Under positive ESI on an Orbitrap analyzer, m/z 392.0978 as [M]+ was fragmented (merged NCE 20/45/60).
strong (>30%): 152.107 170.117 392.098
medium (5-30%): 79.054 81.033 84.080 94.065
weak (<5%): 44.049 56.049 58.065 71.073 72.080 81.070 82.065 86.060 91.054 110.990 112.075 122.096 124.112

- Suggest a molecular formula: C19H22NO4S2+
- What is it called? Tiotropium
- Enter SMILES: C[N+]1(C)C2CC(OC(=O)C(O)(c3cccs3)c3cccs3)CC1C1OC12
